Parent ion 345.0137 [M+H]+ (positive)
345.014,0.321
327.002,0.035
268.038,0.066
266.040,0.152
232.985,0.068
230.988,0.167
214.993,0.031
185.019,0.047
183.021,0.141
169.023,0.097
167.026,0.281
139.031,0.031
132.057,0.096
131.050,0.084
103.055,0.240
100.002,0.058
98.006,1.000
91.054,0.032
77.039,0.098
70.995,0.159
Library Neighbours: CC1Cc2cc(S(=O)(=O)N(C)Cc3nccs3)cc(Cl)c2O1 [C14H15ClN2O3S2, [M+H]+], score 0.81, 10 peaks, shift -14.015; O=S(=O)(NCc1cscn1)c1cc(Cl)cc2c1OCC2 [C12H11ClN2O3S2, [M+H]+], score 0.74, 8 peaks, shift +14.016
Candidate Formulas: C13H13ClN2O3S2 (+2.4 ppm), C11H18ClO4PS2 (-2.4 ppm), C11H4N8O4S (-3.5 ppm), C15H14Cl2O3S (+6.8 ppm), C21H6ClFO2 (+6.9 ppm); 144 CHNOPSFCl formulas within 10 ppm
Formula: C13H13ClN2O3S2
Fragments: 230.988 C9H8ClO3S+, 167.026 C9H8ClO+, 103.055 C8H7+, 98.006 C4H4NS+, 77.039 C6H5+
Smiles: CC1Cc2cc(S(=O)(=O)NCc3cscn3)cc(Cl)c2O1
Instrument: Bruker timsTOF Pro 2
Collision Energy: stepped 20/40/60 eV
Ccs: 180.9
